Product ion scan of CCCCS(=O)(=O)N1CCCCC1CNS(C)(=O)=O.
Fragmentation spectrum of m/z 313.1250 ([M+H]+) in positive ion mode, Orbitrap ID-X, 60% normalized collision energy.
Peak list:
44.0493 36 [C2H6N+] / 56.0492 16 [C3H6N+] / 57.0696 46 [C4H9+] / 79.0538 27 [C6H7+] / 81.0695 41 [C6H9+] / 84.0804 100 [C5H10N+] / 96.0804 28 [C6H10N+] / 98.0960 61 [C6H12N+]
